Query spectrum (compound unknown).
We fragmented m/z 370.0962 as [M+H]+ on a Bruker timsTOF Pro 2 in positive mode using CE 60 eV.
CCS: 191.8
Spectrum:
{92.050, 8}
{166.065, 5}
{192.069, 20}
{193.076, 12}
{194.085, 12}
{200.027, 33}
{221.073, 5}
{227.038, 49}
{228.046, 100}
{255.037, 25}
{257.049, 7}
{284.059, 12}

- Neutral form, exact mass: 369.0880
- Which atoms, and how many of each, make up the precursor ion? C19H17ClN3O3+
- Annotate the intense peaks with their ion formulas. 284.059 C15H11ClN3O+; 227.038 C13H8ClN2+; 193.076 C13H9N2+; 192.069 C13H8N2+; 92.050 C6H6N+
- What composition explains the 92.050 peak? C6H6N+
- Product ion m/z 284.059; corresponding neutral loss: C4H6O2
- MolecularFormula: C19H16ClN3O3
- Rings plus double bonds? 13
- What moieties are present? carboxylic acid; amide; benzene ring; pyrrolidine; imidazole; aryl chloride
- Top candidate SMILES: O=C(O)C1CCN(C(=O)c2ccc3ncn(-c4ccc(Cl)cc4)c3c2)C1
